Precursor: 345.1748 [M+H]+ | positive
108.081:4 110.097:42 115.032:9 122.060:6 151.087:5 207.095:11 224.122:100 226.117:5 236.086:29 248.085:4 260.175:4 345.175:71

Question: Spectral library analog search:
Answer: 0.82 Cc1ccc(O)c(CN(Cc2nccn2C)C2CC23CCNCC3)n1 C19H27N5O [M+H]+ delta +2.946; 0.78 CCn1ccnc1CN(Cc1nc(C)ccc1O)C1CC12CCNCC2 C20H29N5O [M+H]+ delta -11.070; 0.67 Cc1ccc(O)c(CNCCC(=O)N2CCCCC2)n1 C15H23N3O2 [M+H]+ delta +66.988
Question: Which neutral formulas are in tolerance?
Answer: C18H24N4OS (+1.3 ppm), C17H26ClFN2O2 (+2.4 ppm), C15H22F2N4O3 (+4.4 ppm), C14H24N4O6 (-6.0 ppm); 50 CHNOPSFCl formulas within 10 ppm
Question: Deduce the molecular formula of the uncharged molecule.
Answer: C18H24N4OS
Question: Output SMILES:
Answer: C1CC2(CCN1)CC2N(Cc1nccs1)Cc1nc(C)ccc1O
Question: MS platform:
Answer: Bruker timsTOF Pro 2
Question: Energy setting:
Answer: 20 eV
Question: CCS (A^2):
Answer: 175.9
